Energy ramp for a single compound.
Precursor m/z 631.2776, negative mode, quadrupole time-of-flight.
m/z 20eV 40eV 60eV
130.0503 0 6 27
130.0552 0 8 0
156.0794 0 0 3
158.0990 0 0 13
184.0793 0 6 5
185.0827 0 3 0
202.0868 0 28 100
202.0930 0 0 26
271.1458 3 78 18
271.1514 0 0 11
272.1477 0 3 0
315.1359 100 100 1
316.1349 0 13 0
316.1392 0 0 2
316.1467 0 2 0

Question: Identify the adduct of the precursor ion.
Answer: [2M-H]-
Question: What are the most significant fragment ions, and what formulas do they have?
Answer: 315.1359 C17H19N2O4-, 271.1458 C16H19N2O2-, 158.0990 C11H12N-, 130.0503 C5H8NO3-
Question: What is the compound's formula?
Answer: C17H20N2O4
Question: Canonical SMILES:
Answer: O=C(O)C1COCCN1C(=O)CCCc1c[nH]c2ccccc12
